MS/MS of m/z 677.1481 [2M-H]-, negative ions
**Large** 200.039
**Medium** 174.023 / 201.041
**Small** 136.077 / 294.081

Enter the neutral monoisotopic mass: 339.0777. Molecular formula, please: C15H17NO6S. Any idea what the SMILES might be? COCc1cc(C(=O)O)cc(S(=O)(=O)NCc2ccoc2C)c1. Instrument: Bruker timsTOF Pro 2. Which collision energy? 60 eV. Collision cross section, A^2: 245.6.
